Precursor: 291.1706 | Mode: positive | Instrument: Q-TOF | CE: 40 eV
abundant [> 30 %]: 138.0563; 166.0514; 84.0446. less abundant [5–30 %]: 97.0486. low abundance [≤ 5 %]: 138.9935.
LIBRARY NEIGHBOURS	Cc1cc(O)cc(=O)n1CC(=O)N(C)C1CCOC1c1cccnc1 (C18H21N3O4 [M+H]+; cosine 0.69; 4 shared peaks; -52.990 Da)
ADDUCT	[M+H]+
FORMULA	C16H22N2O3
PRECURSOR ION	C16H23N2O3+
FRAGMENTS	166.0514 C8H8NO3+; 138.0563 C7H8NO2+; 84.0446 C4H6NO+
SMILES	Cc1cc(O)cc(=O)n1CC(=O)NCC1(C2CC2)CCC1
